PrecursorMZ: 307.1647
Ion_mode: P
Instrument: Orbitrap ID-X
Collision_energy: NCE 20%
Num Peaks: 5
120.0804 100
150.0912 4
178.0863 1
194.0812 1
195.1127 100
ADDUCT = [M+H]+
NEUTRAL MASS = 306.1580
FORMULA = C16H22N2O4
PRECURSOR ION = C16H23N2O4+
FRAGMENTS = 195.1127 C10H15N2O2+, 150.0912 C9H12NO+, 120.0804 C8H10N+
GROUPS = amide; alcohol; carbamate; benzene ring
SMILES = NC(=O)C(O)C(Cc1ccccc1)NC(=O)OC1CCCC1
